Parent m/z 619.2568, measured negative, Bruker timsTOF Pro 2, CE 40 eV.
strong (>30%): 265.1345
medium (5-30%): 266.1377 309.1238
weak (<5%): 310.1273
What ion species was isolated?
[2M-H]-
Formula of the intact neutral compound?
C18H18N2O3
Write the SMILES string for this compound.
Cc1cc(-c2noc(CC(O)Cc3ccccc3)n2)ccc1O
